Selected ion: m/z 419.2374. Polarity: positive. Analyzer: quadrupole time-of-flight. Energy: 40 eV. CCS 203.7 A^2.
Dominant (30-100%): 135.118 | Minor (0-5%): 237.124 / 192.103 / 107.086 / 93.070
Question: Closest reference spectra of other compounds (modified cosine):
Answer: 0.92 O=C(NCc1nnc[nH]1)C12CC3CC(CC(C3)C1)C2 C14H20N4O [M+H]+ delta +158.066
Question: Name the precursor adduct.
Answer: [M+H]+
Question: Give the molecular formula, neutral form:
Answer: C23H34N2O3S
Question: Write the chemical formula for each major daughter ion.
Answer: 237.124 C12H17N2O3+, 135.118 C10H15+
Question: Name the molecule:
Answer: N-(adamantan-1-yl)-2-(1,3-dioxo-octahydro-1H-isoindol-2-yl)-4-(methylsulfanyl)butanamide
Question: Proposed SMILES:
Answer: CSCCC(C(=O)NC12CC3CC(CC(C3)C1)C2)N1C(=O)C2CCCCC2C1=O
